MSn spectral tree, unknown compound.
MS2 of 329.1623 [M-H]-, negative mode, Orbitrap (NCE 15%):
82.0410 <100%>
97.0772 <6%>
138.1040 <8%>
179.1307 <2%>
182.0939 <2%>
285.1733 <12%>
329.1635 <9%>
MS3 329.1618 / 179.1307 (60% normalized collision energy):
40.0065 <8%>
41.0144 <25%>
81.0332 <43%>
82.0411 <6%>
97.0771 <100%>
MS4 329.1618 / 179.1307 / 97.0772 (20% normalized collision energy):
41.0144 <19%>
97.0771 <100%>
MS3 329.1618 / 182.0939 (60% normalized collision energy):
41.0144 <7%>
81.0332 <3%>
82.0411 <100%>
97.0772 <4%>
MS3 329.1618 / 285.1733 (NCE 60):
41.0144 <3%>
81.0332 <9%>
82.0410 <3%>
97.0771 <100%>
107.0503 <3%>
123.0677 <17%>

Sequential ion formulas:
C17H21N4O3-, minus C8H6O3 gives C9H15N4-
C17H21N4O3-, minus CO2 gives C16H21N4O-
Formula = C17H22N4O3
Smiles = c1(CN2CCOc3ccccc3C2C(=O)O)ncnn1CC(C)C
